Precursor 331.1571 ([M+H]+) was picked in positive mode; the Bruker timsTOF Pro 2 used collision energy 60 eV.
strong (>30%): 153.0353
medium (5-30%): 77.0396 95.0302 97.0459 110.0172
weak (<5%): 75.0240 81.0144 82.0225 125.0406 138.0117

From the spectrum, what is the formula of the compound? C17H19FN4O2
Identify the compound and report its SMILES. C1CN(C(=O)c2ccc(OC)cc2F)CCC1Nc1cccnn1
Which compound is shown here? N-[1-(2-fluoro-4-methoxybenzoyl)piperidin-4-yl]pyridazin-3-amine
